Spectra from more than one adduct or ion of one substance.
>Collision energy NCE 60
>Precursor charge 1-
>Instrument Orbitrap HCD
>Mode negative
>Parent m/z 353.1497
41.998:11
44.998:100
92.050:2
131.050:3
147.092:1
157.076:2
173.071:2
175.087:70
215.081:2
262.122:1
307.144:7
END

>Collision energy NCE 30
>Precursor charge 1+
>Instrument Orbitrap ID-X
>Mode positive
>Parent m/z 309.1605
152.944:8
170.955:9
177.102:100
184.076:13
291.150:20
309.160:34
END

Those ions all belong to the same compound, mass 308.1515 from 353.1497 as [M+HCOO]-, 308.1532 from 309.1605 as [M+H]+.
formula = C19H20N2O2
fragments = from the [M+HCOO]- precursor, 307.144 C19H19N2O2-; 175.087 C10H11N2O-; 41.998 CNO-
smiles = O=C(CCc1ccccc1)Nc1cccc(N2CCCC2=O)c1
